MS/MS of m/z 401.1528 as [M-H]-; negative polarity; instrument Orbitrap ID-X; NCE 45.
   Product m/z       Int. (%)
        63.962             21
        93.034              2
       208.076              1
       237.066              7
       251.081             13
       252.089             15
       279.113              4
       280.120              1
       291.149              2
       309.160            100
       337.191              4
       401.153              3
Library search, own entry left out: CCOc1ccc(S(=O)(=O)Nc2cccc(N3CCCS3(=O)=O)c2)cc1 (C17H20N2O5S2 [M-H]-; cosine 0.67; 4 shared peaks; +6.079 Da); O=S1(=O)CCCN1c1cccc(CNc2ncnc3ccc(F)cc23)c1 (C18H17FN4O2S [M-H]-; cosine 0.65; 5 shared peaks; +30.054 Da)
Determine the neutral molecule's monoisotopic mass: 402.1613
Neutral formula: C21H26N2O4S
SMILES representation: CCCCOc1ccc(C(=O)Nc2cc(N3CCCS3(=O)=O)ccc2C)cc1
